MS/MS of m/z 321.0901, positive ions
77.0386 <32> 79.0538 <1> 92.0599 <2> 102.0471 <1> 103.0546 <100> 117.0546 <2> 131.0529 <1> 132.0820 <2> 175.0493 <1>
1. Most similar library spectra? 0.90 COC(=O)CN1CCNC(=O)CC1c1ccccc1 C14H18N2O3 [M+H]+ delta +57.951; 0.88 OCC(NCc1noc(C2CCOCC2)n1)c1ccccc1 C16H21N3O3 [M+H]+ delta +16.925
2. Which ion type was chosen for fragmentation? [M+H]+
3. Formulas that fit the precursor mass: C15H16N2O4S (-0.8 ppm), C9H15F3N2O7 (-1.0 ppm), C20H13FO3 (-6.4 ppm), C11H15F2N4O3P (-6.7 ppm); 79 CHNOPSFCl formulas within 10 ppm
4. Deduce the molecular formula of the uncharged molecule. C15H16N2O4S
5. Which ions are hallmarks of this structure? 77.0386 = phenyl
6. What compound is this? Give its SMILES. C(=O)(NCc1nc(C(=O)O)cs1)C(C)(OC)c1ccccc1
7. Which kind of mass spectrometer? Bruker timsTOF Pro 2
8. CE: 60 eV
9. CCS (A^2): 171.2
